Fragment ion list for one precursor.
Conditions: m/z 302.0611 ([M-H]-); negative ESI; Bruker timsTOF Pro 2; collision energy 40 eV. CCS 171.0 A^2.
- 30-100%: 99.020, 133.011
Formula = C14H13N3O3S
Smiles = O=C(NCCN1C(=O)CNC1=O)c1csc2ccccc12
